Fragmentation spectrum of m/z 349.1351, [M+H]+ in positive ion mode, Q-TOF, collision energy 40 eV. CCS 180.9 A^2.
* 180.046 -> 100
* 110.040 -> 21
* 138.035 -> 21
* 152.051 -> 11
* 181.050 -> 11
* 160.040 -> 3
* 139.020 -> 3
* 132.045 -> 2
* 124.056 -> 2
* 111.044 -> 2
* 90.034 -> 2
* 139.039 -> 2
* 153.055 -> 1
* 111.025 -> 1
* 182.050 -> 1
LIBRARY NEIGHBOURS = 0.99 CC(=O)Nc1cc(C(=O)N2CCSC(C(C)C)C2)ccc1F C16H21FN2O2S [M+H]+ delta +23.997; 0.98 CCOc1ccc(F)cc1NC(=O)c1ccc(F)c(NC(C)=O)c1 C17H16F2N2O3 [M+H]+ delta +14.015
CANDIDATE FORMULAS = C18H18F2N2O3 (-2.1 ppm), C11H18F2N8OS (-4.1 ppm), C11H23F2N2O6P (+4.7 ppm); 86 CHNOPSFCl formulas within 10 ppm
FORMULA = C18H18F2N2O3
FRAGMENTS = 152.051 C8H7FNO+; 138.035 C7H5FNO+; 110.040 C6H5FN+
GROUPS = amide; benzene ring; aryl fluoride
SMILES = CC(=O)Nc1cc(C(=O)Nc2cc(F)ccc2OC(C)C)ccc1F
